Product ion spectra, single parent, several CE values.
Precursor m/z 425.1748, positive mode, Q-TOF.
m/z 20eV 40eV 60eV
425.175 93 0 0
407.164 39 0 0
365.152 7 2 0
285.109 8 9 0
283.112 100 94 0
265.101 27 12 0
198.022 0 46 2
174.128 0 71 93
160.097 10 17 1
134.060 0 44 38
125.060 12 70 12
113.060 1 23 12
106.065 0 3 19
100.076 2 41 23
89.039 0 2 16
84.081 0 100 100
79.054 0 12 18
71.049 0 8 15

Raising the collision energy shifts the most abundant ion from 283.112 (C13H19N2O3S+) to 84.081 (C5H10N+).
{"adduct": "[M+H]+", "fragments": "407.164 C20H27N2O5S+, 283.112 C13H19N2O3S+, 265.101 C13H17N2O2S+, 198.022 C8H8NO3S+, 174.128 C12H16N+, 160.097 C7H14NO3+, 134.060 C8H8NO+, 125.060 C7H9O2+", "formula": "C20H28N2O6S", "smiles": "O=C(O)CC1(NC(=O)Cc2ccc(S(=O)(=O)N3CCCCC3)cc2)CCOCC1", "name": "2-(4-{2-[4-(piperidine-1-sulfonyl)phenyl]acetamido}oxan-4-yl)acetic acid"}
